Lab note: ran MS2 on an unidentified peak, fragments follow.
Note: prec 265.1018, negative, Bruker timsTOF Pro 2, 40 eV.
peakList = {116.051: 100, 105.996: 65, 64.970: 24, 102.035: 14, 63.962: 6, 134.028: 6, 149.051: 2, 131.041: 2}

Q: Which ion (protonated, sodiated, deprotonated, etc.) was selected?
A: [M-H]-
Q: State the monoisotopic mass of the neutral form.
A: 266.1089
Q: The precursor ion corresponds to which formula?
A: C13H17N2O2S-
Q: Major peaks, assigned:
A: 116.051 C8H6N-; 105.996 C2H4NO2S-; 102.035 C7H4N-; 64.970 HO2S-; 63.962 O2S-
Q: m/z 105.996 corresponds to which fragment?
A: C2H4NO2S-
Q: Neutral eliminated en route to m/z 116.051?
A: C5H11NO2S
Q: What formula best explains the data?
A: C13H18N2O2S
Q: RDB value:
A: 6
Q: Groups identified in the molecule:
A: nitrile; sulfonamide; benzene ring
Q: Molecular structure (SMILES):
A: CC(C)C(C)NS(=O)(=O)Cc1ccc(C#N)cc1
